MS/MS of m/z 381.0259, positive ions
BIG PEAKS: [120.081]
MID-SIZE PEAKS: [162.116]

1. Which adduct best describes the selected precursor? [M+H]+
2. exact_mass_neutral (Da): 380.0194
3. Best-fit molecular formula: C16H17BrN2O2S
4. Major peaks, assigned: 162.116 C10H14N2+; 120.081 C8H10N+
5. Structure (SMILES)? c1cc(S(=O)(=O)N2CCN(c3ccccc3)CC2)ccc1Br
6. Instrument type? Bruker timsTOF Pro 2
7. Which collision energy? 40 eV
8. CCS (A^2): 177.3
